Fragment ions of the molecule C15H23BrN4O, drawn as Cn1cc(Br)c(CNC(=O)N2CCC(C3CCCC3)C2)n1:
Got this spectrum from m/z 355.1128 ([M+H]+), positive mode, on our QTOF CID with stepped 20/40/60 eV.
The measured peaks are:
strong (>30%): 140.1441 166.1231 172.9713 355.1131
medium (5-30%): 81.0699 95.0862 215.9775 312.1077
Ion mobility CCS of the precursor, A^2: 181.2
